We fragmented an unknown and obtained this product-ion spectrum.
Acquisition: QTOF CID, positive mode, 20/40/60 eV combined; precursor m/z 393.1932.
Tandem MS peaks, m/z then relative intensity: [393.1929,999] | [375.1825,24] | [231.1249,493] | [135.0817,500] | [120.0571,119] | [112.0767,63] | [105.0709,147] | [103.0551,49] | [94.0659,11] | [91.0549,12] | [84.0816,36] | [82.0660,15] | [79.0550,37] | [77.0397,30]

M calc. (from [M+H]+): 393.1932 - 1.0073 = 392.1859 Da
Formula: C22H24N4O3, +2.8 ppm, RDBE 13 (one of 87 candidates at 10 ppm).
Subformula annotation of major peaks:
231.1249 C12H15N4O+, loss of C10H10O2
135.0817 C9H11O+, loss of C13H14N4O2
120.0571 C6H6N3+, loss of C16H19NO3
112.0767 C6H10NO+, loss of C16H15N3O2
105.0709 C8H9+, loss of C14H16N4O3
Parts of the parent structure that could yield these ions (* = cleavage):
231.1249 *N1CCC(c2nc(-c3ccccn3)no2)CC1
135.0817 *C(C)c1cccc(OC)c1
112.0767 *C(=O)N1CCC(*)CC1
105.0709 *c1cccc(C(*)C)c1
Annotation: COc1cccc(C(C)C(=O)N2CCC(c3nc(-c4ccccn4)no3)CC2)c1, C22H24N4O3
Stereo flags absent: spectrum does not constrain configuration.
